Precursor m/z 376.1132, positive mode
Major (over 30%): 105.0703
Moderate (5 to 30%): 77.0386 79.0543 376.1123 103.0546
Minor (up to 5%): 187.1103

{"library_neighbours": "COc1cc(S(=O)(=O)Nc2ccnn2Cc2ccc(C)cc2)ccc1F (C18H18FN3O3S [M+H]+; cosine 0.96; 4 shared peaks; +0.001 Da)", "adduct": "[M+H]+", "formula": "C18H18FN3O3S", "fragments": "105.0703 C8H9+, 79.0543 C6H7+, 77.0386 C6H5+", "diagnostic_ions": "77.0386 = phenyl", "rdbe": "11", "groups": "methoxy; sulfonamide; benzene ring; pyrazole; aryl fluoride", "smiles": "c1(OC)cc(S(=O)(=O)Nc2ccnn2Cc2cccc(C)c2)ccc1F", "instrument": "Bruker timsTOF Pro 2", "collision_energy": "stepped 20/40/60 eV", "ccs": "188.2"}
